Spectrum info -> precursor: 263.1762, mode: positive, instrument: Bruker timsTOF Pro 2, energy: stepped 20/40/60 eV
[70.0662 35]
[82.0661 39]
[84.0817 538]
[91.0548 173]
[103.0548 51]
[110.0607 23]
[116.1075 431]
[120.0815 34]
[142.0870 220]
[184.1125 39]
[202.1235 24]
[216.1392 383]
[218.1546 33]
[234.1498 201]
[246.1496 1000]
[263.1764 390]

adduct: [M+H]+
neutral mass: 262.1681
formula: C15H22N2O2
fragments: 246.1496 C15H20NO2+; 216.1392 C14H18NO+; 142.0870 C7H12NO2+; 116.1075 C6H14NO+; 84.0817 C5H10N+
smiles: COC1CCCN(C(=O)C(CN)c2ccccc2)C1
